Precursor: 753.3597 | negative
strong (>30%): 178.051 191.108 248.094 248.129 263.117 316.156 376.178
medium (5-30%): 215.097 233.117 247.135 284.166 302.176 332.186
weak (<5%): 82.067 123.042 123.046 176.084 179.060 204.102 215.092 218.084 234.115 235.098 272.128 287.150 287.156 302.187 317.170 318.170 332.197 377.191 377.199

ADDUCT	[2M-H]-
FORMULA	C20H27NO6
FRAGMENTS	376.178 C20H26NO6-, 316.156 C18H22NO4-, 302.176 C18H24NO3-, 284.166 C18H22NO2-, 248.129 C14H18NO3-, 248.094 C13H14NO4-, 191.108 C12H15O2-, 178.051 C9H8NO3-
GROUPS	carboxylic acid; amide; methoxy; benzene ring
SMILES	O(C)c1cc(C(=O)N(CC(=O)O)C2CCOCC2)ccc1OC1CCCC1
NAME	2-{1-[4-(cyclopentyloxy)-3-methoxyphenyl]-N-(oxan-4-yl)formamido}acetic acid
INSTRUMENT	Bruker timsTOF Pro 2
COLLISION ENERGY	60 eV
CCS	276.6
